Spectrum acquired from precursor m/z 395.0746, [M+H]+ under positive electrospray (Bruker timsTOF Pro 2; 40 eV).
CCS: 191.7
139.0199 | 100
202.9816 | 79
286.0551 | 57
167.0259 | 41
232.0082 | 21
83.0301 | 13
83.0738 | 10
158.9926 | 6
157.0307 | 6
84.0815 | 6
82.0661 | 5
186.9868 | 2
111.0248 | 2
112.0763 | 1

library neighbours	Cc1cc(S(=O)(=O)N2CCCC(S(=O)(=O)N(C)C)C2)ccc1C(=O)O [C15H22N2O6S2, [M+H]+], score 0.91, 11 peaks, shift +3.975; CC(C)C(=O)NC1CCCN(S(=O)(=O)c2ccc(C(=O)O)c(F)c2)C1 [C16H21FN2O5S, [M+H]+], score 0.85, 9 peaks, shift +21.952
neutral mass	394.0669
candidate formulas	C14H19FN2O6S2 (+1.2 ppm), C15H7FN10O3 (-3.4 ppm), C20H14F4O2S (+5.7 ppm); 217 CHNOPSFCl formulas within 10 ppm
formula	C14H19FN2O6S2
fragments	286.0551 C12H13FNO4S+, 202.9816 C7H4FO4S+, 139.0199 C7H4FO2+
diagnostic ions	84.0815 = tetrahydropyridinium (piperidine type)
smiles	CN(C)S(=O)(=O)C1CCCN(S(=O)(=O)c2cc(F)cc(C(=O)O)c2)C1
name	3-{[3-(dimethylsulfamoyl)piperidin-1-yl]sulfonyl}-5-fluorobenzoic acid
